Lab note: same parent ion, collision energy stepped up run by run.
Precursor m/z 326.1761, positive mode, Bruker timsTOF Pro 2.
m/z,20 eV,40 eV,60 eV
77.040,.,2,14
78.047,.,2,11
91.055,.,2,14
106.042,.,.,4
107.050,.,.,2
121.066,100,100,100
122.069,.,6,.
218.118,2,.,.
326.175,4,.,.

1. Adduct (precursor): [M+H]+
2. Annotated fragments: 121.066 C8H9O+; 91.055 C7H7+; 78.047 C6H6+; 77.040 C6H5+
3. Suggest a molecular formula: C20H23NO3
4. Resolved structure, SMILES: COc1ccc(CN(C(=O)CCc2ccccc2O)C2CC2)cc1
